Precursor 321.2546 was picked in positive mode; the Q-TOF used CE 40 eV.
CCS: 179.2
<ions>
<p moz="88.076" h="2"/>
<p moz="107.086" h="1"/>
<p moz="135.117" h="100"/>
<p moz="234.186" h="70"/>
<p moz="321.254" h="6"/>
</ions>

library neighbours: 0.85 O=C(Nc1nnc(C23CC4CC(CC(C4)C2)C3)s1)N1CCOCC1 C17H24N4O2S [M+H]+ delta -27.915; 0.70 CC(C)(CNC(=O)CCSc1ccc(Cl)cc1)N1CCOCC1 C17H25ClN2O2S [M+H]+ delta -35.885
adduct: [M+H]+
neutral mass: 320.2464
formula: C19H32N2O2
smiles: C1C2CC3CC(C2)CC1(C(=O)NCC(C)(C)N1CCOCC1)C3
